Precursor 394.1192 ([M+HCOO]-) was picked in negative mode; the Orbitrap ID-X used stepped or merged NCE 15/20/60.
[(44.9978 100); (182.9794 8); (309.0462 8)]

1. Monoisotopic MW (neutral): 349.1209
2. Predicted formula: C15H19N5O3S
3. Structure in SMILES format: CC(O)C(=O)N1CCN(C(=O)c2cn(Cc3cccs3)nn2)CC1
